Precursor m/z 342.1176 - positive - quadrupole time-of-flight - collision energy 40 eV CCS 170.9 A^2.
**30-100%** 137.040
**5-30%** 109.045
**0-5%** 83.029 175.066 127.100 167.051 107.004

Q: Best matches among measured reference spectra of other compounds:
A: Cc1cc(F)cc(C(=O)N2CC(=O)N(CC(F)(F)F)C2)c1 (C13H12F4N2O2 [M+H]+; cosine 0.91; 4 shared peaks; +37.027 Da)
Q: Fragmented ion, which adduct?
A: [M+H]+
Q: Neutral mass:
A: 341.1097
Q: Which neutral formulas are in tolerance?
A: C15H18F2N3O2P (-0.4 ppm), C16H20FNO4S (+1.8 ppm), C17H13F2N5O (+4.4 ppm), C9H20F4N3O4P (-7.1 ppm), C16H17F2NO5 (+8.3 ppm); 66 CHNOPSFCl formulas within 10 ppm
Q: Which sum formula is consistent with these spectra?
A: C16H20FNO4S
Q: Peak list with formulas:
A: 137.040 C8H6FO+, 109.045 C7H6F+, 83.029 C5H4F+
Q: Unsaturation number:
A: 7
Q: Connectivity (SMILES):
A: O=C(CS(=O)Cc1cc(F)cc2c1OCOC2)NC1CCCC1
